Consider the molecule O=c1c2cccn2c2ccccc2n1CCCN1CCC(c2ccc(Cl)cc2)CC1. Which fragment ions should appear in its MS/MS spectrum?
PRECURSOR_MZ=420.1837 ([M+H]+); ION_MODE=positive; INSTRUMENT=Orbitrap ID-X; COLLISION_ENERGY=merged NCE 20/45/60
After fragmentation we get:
small peaks [up to 5%]: 184.0635 224.9834. mid-size peaks [5 to 30%]: 58.0651 [C3H8N+] 185.0712 420.1833. big peaks [over 30%]: 197.0711 208.9882 225.1026.
